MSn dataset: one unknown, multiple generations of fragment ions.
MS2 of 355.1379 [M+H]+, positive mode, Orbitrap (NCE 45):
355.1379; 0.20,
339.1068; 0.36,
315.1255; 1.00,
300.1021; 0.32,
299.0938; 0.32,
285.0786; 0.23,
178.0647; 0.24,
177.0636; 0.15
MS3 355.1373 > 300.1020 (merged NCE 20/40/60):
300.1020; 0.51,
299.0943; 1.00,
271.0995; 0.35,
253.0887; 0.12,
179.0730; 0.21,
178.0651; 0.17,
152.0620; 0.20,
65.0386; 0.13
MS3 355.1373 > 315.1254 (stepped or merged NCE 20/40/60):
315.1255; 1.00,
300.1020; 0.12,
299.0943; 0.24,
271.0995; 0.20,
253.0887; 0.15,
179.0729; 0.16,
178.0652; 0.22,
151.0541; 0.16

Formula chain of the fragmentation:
C16H18F3N4O2+ -(CH5F2)-> C15H13FN4O2+
C16H18F3N4O2+ -(F2H2)-> C16H16FN4O2+
MolecularFormula: C16H17F3N4O2. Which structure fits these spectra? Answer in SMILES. COc1ccc(Nc2ncc(C(F)(F)F)c(NC3CC3)n2)cc1OC.
